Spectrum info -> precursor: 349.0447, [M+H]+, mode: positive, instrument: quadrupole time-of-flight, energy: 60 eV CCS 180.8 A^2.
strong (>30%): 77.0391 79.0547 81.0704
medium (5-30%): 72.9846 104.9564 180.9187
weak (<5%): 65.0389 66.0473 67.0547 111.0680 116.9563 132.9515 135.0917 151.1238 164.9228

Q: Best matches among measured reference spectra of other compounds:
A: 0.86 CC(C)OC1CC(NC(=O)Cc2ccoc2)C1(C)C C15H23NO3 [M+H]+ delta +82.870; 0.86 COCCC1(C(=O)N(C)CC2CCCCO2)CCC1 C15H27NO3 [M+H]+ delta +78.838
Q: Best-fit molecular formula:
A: C13H17ClN2O3S2
Q: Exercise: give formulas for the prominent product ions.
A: 180.9187 C4H2ClO2S2+, 116.9563 C4H2ClS+, 81.0704 C6H9+, 79.0547 C6H7+, 77.0391 C6H5+
Q: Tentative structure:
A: O=C(NCCNS(=O)(=O)c1ccc(Cl)s1)C1CC1C1CC1
